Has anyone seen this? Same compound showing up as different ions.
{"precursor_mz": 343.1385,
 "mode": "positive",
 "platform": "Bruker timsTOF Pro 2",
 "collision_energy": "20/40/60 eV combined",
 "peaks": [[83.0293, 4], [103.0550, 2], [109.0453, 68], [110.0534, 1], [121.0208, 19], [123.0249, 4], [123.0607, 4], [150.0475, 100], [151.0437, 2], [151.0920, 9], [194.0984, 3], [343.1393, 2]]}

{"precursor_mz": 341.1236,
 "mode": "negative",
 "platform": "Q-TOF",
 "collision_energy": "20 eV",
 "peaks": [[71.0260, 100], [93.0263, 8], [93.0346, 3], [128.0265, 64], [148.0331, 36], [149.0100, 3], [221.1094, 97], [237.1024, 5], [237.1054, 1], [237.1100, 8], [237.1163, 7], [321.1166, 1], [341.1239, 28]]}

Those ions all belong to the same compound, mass 342.1312 from 343.1385 as [M+H]+; 342.1309 from 341.1236 as [M-H]-.
Anyone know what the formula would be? C15H17F3N4O2
Which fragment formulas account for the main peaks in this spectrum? from the [M-H]- precursor, 221.1094 C12H14FN2O-, 148.0331 C4H4F2N3O-, 128.0265 C4H3FN3O-, 93.0263 C2H3F2N2-, 71.0260 C2H3N2O-
Can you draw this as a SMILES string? CC(C)(CNC(=O)NCc1nc(C(F)F)no1)c1ccc(F)cc1
